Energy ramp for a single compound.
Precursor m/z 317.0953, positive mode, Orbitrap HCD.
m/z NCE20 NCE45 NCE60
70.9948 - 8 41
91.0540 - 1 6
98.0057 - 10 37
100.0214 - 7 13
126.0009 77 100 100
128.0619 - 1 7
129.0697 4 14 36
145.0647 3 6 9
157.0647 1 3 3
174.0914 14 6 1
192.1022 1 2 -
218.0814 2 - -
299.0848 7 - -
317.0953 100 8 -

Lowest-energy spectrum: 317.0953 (C16H17N2O3S+) on top. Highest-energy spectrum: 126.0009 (C5H4NOS+) on top.
adduct	[M+H]+
formula	C16H16N2O3S
smiles	Cc1ncsc1C(=O)N1CC(C(=O)O)C(c2ccccc2)C1
